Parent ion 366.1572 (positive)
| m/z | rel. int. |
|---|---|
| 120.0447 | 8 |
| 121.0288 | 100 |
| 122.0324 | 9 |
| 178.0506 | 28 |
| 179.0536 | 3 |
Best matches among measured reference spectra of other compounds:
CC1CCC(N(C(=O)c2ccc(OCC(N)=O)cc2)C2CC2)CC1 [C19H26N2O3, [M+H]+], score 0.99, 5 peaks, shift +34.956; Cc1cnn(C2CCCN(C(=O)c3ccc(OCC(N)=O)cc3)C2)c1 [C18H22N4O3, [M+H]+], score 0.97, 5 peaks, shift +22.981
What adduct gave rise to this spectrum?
[M+H]+
Anyone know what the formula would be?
C19H19N5O3
Index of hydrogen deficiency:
13
Q: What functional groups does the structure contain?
amide, benzene ring
Proposed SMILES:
CCc1n[nH]c(-c2ccccc2NC(=O)c2ccc(OCC(N)=O)cc2)n1
Instrument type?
Bruker timsTOF Pro 2
Collision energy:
40 eV
CCS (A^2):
193.7
